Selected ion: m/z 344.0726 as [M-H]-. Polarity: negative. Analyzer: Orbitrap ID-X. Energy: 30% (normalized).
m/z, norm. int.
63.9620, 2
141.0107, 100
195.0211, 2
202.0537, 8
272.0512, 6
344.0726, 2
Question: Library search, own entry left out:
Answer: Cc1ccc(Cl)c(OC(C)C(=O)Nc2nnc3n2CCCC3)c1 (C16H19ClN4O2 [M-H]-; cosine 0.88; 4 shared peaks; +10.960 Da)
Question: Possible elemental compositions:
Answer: C14H20NO5PS (-0.3 ppm), C15H20ClNO4S (-0.8 ppm), C12H14F2N5O3P (-1.0 ppm), C16H21ClFNS2 (+3.1 ppm); 45 CHNOPSFCl formulas within 5 ppm
Question: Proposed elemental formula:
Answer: C15H20ClNO4S
Question: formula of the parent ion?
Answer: C15H19ClNO4S-
Question: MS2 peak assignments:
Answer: 272.0512 C12H15ClNO2S-; 202.0537 C8H12NO3S-; 141.0107 C7H6ClO-
Question: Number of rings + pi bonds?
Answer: 6
Question: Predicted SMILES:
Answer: Cc1ccc(Cl)c(OC(C)C(=O)NC2CCS(=O)(=O)CC2)c1
